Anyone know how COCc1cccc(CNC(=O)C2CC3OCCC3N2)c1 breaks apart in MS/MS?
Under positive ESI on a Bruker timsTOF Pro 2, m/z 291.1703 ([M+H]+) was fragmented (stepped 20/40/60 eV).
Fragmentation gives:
- DOMINANT, 30-100%: 94.065 [C6H8N+]; 105.070 [C8H9+]; 112.076 [C6H10NO+]
- INTERMEDIATE, 5-30%: 77.039 [C6H5+]; 110.060 [C6H8NO+]; 135.081 [C9H11O+]; 259.144 [C15H19N2O2+]; 291.171 [C16H23N2O3+]
